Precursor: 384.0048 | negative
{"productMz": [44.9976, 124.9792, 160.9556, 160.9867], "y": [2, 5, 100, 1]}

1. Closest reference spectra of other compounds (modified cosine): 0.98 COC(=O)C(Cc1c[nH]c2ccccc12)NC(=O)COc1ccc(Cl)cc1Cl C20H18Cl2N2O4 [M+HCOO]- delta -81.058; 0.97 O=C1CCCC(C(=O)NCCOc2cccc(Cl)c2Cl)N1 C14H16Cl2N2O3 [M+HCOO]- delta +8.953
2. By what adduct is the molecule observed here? [M+HCOO]-
3. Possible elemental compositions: C15H11Cl2NO4 (+0.2 ppm), C14H11ClFN3S2 (-0.3 ppm), C9H20Cl2NO2PS2 (+4.7 ppm), C10H13NO8S2 (-4.9 ppm); 52 CHNOPSFCl formulas within 5 ppm
4. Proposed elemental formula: C15H11Cl2NO4
5. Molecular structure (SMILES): O=C(COc1ccc(Cl)cc1Cl)Nc1ccc2c(c1)OCO2
6. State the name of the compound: N-(1,3-benzodioxol-5-yl)-2-(2,4-dichlorophenoxy)acetamide
7. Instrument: Orbitrap ID-X
8. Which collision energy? NCE 60
